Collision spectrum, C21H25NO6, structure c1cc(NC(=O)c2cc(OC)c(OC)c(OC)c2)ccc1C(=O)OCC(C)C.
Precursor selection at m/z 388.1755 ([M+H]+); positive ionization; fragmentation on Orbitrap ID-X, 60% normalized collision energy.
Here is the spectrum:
- MAJOR [30-100%]: 139.0389 / 154.0623 [C8H10O3+] / 195.0650 [C10H11O4+]
- MODERATE [5-30%]: 65.0384 / 79.0541 [C6H7+] / 81.0334 [C5H5O+] / 95.0490 [C6H7O+] / 108.0443 [C6H6NO+] / 109.0647 [C7H9O+] / 122.0361 [C7H6O2+] / 124.0517 [C7H8O2+] / 136.0392 [C7H6NO2+] / 138.0674 [C8H10O2+] / 139.0752 [C8H11O2+] / 152.0466 [C8H8O3+] / 167.0703 [C9H11O3+]
